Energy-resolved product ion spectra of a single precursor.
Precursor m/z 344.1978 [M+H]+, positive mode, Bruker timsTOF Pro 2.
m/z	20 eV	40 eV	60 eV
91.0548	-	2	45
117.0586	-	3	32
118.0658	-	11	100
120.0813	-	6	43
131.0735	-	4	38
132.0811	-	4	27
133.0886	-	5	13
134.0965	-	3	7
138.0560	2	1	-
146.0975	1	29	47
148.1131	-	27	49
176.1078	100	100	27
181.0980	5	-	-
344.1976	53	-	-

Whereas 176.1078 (C11H14NO+) is the most intense fragment under gentle conditions, 118.0658 (C8H8N+) prevails under harsh ones.
Q: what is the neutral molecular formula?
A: C19H25N3O3
Q: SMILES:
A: Cc1noc(C)c1CC(=O)N(C)Cc1ccccc1N1CCOCC1
Q: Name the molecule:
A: 2-(3,5-dimethyl-1,2-oxazol-4-yl)-N-methyl-N-{[2-(morpholin-4-yl)phenyl]methyl}acetamide
